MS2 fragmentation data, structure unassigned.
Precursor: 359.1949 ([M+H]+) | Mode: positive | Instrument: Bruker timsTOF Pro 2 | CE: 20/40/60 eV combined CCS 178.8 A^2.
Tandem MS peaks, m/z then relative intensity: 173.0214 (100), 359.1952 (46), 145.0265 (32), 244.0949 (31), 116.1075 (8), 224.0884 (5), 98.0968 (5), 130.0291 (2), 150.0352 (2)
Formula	C18H25F3N2O2
Smiles	CC1CN(C(C)(C)CNC(=O)c2ccccc2C(F)(F)F)CC(C)O1
Name	N-[2-(2,6-dimethylmorpholin-4-yl)-2-methylpropyl]-2-(trifluoromethyl)benzamide
